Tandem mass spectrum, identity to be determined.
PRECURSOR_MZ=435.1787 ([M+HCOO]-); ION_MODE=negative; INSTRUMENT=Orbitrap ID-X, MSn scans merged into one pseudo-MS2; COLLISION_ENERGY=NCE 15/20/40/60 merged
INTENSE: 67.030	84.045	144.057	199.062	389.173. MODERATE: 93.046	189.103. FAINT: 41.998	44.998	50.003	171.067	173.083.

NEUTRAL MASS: 390.1804
PRECURSOR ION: C22H23N6O4-
FRAGMENTS: 389.173 C21H21N6O2-; 199.062 C10H7N4O-; 144.057 C8H6N3-; 84.045 C4H6NO-; 67.030 C3H3N2-
NEUTRAL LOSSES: CH2O2 (formic acid from the adduct) to 389.173
DIAGNOSTIC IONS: 41.998 = cyanate
FORMULA: C21H22N6O2
RDBE: 14
GROUPS: lactam; urea; benzene ring; pyridine; imidazole
SMILES: O=C(NCc1ccc(-n2ccnc2)nc1)Nc1ccc(CN2CCCC2=O)cc1
